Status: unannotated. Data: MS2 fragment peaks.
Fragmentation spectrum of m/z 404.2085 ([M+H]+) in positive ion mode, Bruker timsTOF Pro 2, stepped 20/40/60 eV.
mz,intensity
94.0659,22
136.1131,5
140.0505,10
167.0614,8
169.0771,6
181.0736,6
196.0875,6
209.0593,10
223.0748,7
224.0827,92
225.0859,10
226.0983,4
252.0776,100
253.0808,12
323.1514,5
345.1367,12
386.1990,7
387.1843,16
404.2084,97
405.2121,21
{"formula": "C23H25N5O2", "smiles": "CC(CCc1cccn1C)NC(=O)c1cccc(-c2cnc3[nH]c(=O)n(C)c3c2)c1"}
